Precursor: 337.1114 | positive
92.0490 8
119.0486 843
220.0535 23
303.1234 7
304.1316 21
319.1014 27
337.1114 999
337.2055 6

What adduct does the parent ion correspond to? [M+H]+
Possible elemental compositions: C18H16N4OS (-1.1 ppm), C8H22FN4O5PS (+2.6 ppm), C10H15ClF2N8O (+4.7 ppm); 38 CHNOPSFCl formulas within 5 ppm
Based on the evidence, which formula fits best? C18H16N4OS
What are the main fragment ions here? 119.0486 C8H7O+
Compound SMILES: Cc1ccc(C(=O)Nc2ccc(SCc3cccnc3)nn2)cc1
Instrument: Orbitrap ID-X
Which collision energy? NCE 20%
